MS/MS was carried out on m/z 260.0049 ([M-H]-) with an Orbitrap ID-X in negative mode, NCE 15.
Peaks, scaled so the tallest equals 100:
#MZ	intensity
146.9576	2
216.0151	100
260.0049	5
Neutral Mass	261.0129
Formula	C9H11NO4S2
Fragments	216.0151 C8H10NO2S2-
Rdbe	5
Smiles	c1(S(=O)(=O)N2CCCC2)csc(C(=O)O)c1
